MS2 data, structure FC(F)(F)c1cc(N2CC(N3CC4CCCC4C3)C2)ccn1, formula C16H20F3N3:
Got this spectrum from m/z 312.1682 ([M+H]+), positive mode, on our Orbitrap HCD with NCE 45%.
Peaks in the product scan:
strong (>30%): 124.1117 [C8H14N+] 175.0476 [C7H6F3N2+] 138.1274 [C9H16N+]
medium (5-30%): 201.0633 [C9H8F3N2+] 173.0320 [C7H4F3N2+] 95.0852 [C7H11+] 81.0695 [C6H9+] 58.0648 [C3H8N+] 112.1117 [C7H14N+] 312.1687 [C16H21F3N3+]
weak (<5%): 181.0570 [C9H7F2N2+] 56.0492 [C3H6N+]
